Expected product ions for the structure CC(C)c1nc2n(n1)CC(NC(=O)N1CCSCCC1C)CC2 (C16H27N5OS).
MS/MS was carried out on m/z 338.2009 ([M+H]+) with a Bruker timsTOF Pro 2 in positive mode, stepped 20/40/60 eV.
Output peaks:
132.085 / 5, 164.119 / 7
191.094 / 8, 192.101 / 6
207.125 / 100, 338.203 / 82
CCS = 183.0
